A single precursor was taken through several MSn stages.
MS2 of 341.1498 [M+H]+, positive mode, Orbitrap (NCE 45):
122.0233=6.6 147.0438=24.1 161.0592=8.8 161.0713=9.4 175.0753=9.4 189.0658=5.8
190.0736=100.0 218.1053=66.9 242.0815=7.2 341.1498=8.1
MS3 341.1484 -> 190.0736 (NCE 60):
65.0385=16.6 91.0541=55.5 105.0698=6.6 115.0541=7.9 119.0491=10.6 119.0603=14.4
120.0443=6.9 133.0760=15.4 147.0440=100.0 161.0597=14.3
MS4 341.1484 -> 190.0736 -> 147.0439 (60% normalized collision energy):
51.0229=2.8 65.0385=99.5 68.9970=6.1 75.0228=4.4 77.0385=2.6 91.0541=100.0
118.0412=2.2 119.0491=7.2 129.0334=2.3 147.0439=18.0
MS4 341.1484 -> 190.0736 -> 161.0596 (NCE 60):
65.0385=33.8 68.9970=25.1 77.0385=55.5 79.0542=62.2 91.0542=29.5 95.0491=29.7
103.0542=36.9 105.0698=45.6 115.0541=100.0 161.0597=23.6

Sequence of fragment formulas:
C19H21N2O4+ -(C9H11O2)-> C10H10N2O2+ -(CH3N2)-> C9H7O2+
C19H21N2O4+ -(C9H11O2)-> C10H10N2O2+ -(HN2)-> C10H9O2+
- Best-fit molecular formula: C19H20N2O4
- Resolved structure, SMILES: CCOc1ccc(-c2n[nH]c(C)c2Oc2cccc(OC)c2)c(O)c1
